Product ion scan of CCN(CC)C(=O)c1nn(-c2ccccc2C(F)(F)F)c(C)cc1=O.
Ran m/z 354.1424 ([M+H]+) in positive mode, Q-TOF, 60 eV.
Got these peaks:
{"msms": [[134.0408, 33], [145.0269, 38], [155.0610, 58], [156.0683, 29], [158.0403, 27], [164.0314, 21], [178.0470, 34], [184.0380, 44], [186.0538, 22], [204.0498, 34], [205.0579, 100], [253.0594, 79]]}
